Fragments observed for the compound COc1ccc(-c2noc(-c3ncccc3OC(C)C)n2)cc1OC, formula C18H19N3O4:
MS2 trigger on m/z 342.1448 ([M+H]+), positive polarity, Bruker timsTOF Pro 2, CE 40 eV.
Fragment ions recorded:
ABUNDANT [>30%]: 94.029 / 122.024 / 179.082
LESS ABUNDANT [5-30%]: 122.061 / 137.060 / 146.060
LOW ABUNDANCE [<5%]: 112.039 / 124.040 / 164.065
